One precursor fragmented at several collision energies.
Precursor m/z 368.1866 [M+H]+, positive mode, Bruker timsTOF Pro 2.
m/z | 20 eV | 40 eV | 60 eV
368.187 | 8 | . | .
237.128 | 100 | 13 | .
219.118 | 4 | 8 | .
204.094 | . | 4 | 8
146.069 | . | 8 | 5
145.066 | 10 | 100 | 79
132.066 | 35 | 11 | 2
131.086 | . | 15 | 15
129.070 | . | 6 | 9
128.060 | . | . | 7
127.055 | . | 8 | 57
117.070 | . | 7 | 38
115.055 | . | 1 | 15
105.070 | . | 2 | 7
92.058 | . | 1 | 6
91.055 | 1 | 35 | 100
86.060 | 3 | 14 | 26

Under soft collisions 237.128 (C17H17O+) leads; under hard collisions 91.055 (C7H7+) leads.
fragments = 237.128 C17H17O+, 145.066 C10H9O+, 132.066 C5H10NO3+, 131.086 C10H11+, 127.055 C10H7+, 117.070 C9H9+, 115.055 C9H7+, 91.055 C7H7+
formula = C22H25NO4
smiles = c1ccccc1CC(CC(=O)N1CCOCC1C(=O)O)Cc1ccccc1
